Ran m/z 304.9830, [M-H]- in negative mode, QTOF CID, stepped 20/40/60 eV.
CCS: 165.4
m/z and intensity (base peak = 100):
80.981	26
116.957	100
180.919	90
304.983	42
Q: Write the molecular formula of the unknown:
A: C10H11ClN2O3S2
Q: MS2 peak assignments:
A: 180.919 C4H2ClO2S2-, 116.957 C4H2ClS-, 80.981 C4HS-
Q: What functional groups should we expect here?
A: sulfonamide; thiophene; aryl chloride
Q: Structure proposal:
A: CC(C)c1cc(NS(=O)(=O)c2ccc(Cl)s2)no1
Q: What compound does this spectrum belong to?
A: 5-chloro-N-[5-(propan-2-yl)-1,2-oxazol-3-yl]thiophene-2-sulfonamide
